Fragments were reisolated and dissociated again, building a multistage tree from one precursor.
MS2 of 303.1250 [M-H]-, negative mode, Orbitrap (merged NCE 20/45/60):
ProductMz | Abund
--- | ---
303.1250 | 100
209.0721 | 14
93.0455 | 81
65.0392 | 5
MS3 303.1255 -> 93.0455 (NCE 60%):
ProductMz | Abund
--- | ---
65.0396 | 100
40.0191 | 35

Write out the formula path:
C18H15N4O- -(C13H10N2O)-> C5H5N2-
Neutral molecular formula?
C18H16N4O
Annotated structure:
Cc1nnccc1C(=O)Nc1ccc(Cc2ccncc2)cc1
